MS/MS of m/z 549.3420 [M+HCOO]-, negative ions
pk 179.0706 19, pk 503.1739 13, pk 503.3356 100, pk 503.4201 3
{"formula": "C30H48O6", "fragments": "503.3356 C30H47O6-", "neutral_losses": "CH2O2 (formic acid from the adduct) to 503.3356", "class": "Prenol lipids / Triterpenoids", "np_class": "Terpenoids > Triterpenoids", "groups": "carboxylic acid, alcohol", "smiles": "CC1CCC2(C(=O)O)CCC3(C)C(=CCC4C5(C)CC(O)C(O)C(C)(CO)C5CCC43C)C2C1(C)O", "name": "Myrianthic acid", "instrument": "Orbitrap ID-X", "collision_energy": "NCE 15"}
